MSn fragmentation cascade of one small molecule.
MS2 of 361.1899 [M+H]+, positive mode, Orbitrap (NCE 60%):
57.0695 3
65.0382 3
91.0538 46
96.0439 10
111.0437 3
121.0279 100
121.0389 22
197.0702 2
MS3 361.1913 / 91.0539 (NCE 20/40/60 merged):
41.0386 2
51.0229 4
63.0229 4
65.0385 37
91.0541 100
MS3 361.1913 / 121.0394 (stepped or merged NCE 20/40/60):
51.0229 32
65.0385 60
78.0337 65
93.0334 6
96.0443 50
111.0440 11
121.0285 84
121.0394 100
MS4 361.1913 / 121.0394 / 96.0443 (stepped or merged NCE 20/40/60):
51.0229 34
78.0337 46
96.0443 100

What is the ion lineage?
C23H25N2O2+, minus C16H18N2O2 gives C7H7+
C23H25N2O2+, minus C17H20O gives C6H5N2O+
{"formula": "C23H24N2O2", "smiles": "CC(C)COc1ccc(C(=O)N(Cc2ccccc2)c2ccccn2)cc1"}
